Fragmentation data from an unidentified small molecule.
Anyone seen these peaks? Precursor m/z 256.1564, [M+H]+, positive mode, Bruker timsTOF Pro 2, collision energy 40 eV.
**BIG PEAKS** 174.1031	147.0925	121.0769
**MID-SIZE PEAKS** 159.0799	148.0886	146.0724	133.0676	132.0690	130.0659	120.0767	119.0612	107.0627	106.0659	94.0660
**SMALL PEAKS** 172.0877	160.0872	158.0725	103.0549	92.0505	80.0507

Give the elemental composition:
C14H17N5
What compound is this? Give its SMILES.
Cc1cnn(C2CN(c3ncnc4c3CCC4)C2)c1
